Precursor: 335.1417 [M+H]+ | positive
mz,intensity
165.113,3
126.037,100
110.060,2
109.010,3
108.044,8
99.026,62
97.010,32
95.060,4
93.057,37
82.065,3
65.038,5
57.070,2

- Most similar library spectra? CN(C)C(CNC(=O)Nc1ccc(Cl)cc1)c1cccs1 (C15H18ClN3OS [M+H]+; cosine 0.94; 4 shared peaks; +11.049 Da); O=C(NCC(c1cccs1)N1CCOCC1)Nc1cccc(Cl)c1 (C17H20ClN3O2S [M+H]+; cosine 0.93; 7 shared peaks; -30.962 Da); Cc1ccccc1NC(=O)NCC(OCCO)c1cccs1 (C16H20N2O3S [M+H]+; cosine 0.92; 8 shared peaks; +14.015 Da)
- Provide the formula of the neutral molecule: C17H22N2O3S
- Structure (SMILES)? CCCCOc1ccc(NC(=O)NCC(O)c2cccs2)cc1
- Instrument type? Orbitrap ID-X
- CE: 60% (normalized)
